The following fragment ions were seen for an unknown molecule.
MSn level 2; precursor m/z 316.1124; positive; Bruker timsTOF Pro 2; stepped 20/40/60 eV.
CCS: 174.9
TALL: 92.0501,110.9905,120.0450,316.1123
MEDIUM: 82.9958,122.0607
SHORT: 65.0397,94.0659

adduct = [M+H]+
precursor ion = C16H18N3O2S+
formula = C16H17N3O2S
rdbe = 10
smiles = N1(C(=O)c2ccsc2)CCN(C(=O)c2cccnc2C)CC1
